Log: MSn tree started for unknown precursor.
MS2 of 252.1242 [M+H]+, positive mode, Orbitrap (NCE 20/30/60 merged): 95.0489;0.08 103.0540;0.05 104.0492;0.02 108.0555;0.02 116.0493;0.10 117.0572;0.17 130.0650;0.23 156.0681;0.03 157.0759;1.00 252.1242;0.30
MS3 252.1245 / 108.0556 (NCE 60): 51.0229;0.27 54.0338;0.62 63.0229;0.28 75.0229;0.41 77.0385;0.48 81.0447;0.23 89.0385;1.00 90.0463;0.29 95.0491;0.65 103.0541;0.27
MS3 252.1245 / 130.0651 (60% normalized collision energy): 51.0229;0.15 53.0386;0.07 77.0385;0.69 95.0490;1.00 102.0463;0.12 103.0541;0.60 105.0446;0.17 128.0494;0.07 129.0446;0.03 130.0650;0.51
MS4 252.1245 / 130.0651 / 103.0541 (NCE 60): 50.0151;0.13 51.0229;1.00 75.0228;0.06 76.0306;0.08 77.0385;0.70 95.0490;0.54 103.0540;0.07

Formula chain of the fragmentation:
C14H14N5+, minus C9H8N2 gives C5H6N3+
{"formula": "C14H13N5", "smiles": "c1ccccc1-n1ccc(CNc2cnccn2)n1"}
